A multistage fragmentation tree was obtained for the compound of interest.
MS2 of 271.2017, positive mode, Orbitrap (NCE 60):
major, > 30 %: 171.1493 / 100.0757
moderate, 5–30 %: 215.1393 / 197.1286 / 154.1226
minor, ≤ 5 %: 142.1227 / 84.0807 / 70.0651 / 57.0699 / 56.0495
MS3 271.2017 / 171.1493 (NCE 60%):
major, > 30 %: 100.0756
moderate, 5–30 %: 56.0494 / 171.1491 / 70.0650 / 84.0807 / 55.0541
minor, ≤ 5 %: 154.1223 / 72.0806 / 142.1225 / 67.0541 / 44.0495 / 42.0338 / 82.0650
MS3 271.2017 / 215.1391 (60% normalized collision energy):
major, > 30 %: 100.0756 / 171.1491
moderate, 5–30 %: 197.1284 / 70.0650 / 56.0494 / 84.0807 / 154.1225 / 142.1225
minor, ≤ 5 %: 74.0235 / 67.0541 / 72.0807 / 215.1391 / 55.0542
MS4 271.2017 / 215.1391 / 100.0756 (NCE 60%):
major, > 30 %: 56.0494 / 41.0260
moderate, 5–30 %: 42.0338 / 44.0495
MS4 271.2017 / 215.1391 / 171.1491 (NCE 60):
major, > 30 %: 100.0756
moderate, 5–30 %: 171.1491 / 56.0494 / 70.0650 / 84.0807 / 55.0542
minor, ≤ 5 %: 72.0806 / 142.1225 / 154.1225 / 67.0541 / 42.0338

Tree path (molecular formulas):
C14H27N2O3+, minus C5H8O2 gives C9H19N2O+
C14H27N2O3+, minus C4H8 gives C10H19N2O3+, minus C5H9NO2 gives C5H10NO+
C14H27N2O3+, minus C4H8 gives C10H19N2O3+, minus CO2 gives C9H19N2O+
By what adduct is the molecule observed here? [M+H]+. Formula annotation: C14H26N2O3. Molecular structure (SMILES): CC(C)(C)OC(=O)N1CC(CCN2CCOCC2)C1. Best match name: tert-Butyl 3-(2-morpholinoethyl)azetidine-1-carboxylate.
